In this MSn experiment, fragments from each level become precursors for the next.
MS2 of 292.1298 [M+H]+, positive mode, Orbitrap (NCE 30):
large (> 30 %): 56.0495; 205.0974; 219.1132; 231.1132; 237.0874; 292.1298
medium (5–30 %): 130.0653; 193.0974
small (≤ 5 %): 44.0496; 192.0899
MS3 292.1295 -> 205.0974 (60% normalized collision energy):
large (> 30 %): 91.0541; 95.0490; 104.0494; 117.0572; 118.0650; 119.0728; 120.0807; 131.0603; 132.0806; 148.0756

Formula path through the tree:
C14H18N3O4+ -(C3H5NO2)-> C11H13N2O2+
Assigned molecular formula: C14H17N3O4. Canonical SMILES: c1cc(N2CCOCC2=O)ccc1N1CC(CN)OC1=O.
